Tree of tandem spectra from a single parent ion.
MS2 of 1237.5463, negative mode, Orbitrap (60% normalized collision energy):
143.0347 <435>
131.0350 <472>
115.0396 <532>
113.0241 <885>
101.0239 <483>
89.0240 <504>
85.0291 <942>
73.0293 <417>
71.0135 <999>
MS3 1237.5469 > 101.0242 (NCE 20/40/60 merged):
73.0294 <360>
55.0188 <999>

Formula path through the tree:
C57H89O29- -(C53H84O26)-> C4H5O3-
{"adduct": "[M-H]-", "formula": "C57H90O29", "class": "Terpene glycosides", "name": "Platyconic acid A", "smiles": "CC1OC(OC2C(OC(=O)C34CCC(C)(C)CC3C3=CCC5C6(C)CC(O)C(OC7OC(CO)C(O)C(O)C7O)C(CO)(C(=O)O)C6CCC5(C)C3(C)CC4O)OCC(O)C2O)C(O)C(O)C1OC1OCC(O)C(OC2OCC(O)(CO)C2O)C1O"}
